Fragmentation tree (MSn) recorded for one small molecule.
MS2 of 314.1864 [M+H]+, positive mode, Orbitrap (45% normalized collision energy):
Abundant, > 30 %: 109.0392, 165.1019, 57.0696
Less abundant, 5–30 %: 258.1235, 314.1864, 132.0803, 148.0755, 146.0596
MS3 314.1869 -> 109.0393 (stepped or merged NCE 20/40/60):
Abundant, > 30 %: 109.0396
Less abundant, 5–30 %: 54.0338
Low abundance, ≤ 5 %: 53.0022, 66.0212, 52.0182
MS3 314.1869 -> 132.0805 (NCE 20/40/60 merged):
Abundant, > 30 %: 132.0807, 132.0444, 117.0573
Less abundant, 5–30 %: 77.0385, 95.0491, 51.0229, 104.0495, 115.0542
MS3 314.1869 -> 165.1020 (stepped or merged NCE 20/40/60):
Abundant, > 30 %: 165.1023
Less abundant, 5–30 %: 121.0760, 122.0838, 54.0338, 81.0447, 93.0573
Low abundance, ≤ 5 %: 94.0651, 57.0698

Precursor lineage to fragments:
C18H24N3O2+ -(C13H19NO)-> C5H5N2O+
C18H24N3O2+ -(C9H14N2O2)-> C9H10N+
C18H24N3O2+ -(C9H11NO)-> C9H13N2O+
State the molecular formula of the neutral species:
C18H23N3O2
Connectivity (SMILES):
Cn1nc(C(C)(C)C)cc1C(=O)N1CC(CO)c2ccccc21
